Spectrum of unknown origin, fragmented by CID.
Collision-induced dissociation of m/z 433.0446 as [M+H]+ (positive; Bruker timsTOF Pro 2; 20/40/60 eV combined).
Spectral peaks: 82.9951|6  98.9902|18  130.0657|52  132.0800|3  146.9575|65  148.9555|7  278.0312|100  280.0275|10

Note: [M+H]+ assumed; M = 433.0446 - 1.0073 = 432.0373 Da.
355 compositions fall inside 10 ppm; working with C20H17ClN2O3S2 (+1.0 ppm; RDBE 13).
Major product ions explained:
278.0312 C13H12NO2S2+, loss of C7H6ClNO
146.9575 C4H3O2S2+, loss of C16H15ClN2O
132.0800 C9H10N+, loss of C11H8ClNO3S2
130.0657 C9H8N+, loss of C11H10ClNO3S2
82.9951 C4H3S+, loss of C16H15ClN2O3S
Portions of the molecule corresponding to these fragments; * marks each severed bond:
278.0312 *C1Cc2ccccc2CN1S(=O)(=O)c1cccs1
146.9575 *S(=O)(=O)c1cccs1
132.0800 *C1Cc2ccccc2CN1*
130.0657 *C1Cc2ccccc2CN1*
Structure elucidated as O=C(Nc1ccccc1Cl)C1Cc2ccccc2CN1S(=O)(=O)c1cccs1; its formula is C20H17ClN2O3S2.
